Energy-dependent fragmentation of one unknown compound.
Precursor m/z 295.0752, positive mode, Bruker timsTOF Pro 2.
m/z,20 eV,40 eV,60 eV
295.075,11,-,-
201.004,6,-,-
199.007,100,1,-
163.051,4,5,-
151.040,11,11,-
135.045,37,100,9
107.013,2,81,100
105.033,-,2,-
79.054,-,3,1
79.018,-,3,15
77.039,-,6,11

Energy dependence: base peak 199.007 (C8H7O4S+) at low CE -> 107.013 (C6H3O2+) at high CE.
ADDUCT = [M+H]+
FRAGMENTS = 199.007 C8H7O4S+; 135.045 C8H7O2+; 107.013 C6H3O2+; 79.018 C5H3O+; 77.039 C6H5+
FORMULA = C13H14N2O4S
SMILES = Cc1cc(C)n(S(=O)(=O)c2ccc3c(c2)OCCO3)n1
